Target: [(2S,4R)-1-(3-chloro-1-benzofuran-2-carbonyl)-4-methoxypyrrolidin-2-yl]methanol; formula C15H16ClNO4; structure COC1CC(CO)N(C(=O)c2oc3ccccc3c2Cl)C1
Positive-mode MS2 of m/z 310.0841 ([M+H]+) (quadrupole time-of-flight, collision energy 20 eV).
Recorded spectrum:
82.0658 | 17
114.0918 | 20
178.9898 | 80
196.0163 | 7
252.0428 | 11
278.0584 | 27
292.0737 | 17
310.0845 | 100
